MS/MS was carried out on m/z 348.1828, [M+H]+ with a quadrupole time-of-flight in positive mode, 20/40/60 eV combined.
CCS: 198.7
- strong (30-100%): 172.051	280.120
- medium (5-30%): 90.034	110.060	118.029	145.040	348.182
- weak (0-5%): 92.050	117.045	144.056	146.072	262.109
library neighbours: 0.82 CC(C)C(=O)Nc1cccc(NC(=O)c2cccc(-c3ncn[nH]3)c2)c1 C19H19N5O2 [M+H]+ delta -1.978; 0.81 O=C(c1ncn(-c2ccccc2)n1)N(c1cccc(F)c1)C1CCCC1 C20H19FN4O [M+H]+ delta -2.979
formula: C20H21N5O
precursor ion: C20H22N5O+
name: N-[3-(cyclopentylamino)phenyl]-4-(1H-1,2,4-triazol-1-yl)benzamide
smiles: O=C(Nc1cccc(NC2CCCC2)c1)c1ccc(-n2cncn2)cc1
